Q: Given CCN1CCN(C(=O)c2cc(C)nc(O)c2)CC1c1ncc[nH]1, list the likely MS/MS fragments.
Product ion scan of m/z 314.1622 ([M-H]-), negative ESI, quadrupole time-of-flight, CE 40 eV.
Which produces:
Mass | 299.1400 | 246.1254 | 241.0728 | 227.0590 | 226.0615 | 214.0625 | 213.0544 | 200.0820 | 199.0403 | 198.0666 | 186.0651 | 185.0594 | 184.0506 | 182.0721 | 175.0519 | 174.0432 | 171.0561 | 171.0447 | 157.0762 | 67.0299
abundance | 6 | 14 | 5 | 96 | 8 | 100 | 15 | 10 | 5 | 3 | 7 | 11 | 3 | 5 | 5 | 10 | 8 | 6 | 5 | 3
Collision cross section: 184.9
